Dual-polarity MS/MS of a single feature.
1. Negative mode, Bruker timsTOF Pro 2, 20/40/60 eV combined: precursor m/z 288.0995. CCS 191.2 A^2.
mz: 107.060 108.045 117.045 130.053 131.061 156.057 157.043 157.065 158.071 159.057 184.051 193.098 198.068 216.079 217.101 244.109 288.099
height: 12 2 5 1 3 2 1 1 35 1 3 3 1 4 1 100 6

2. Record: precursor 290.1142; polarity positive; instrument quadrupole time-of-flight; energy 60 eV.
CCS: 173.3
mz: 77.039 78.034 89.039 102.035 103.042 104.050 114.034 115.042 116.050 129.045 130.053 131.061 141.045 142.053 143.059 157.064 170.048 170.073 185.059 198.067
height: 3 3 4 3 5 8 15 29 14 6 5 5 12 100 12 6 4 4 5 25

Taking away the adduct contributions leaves 289.1068 from 288.0995 as [M-H]-, 289.1069 from 290.1142 as [M+H]+.
FORMULA	C14H15N3O4
FRAGMENTS	from the [M+H]+ precursor, 198.067 C11H8N3O+, 142.053 C9H6N2+, 116.050 C8H6N+, 115.042 C8H5N+, 114.034 C8H4N+
SMILES	CCOCC(=O)Nc1cccc(-n2ccc(C(=O)O)n2)c1
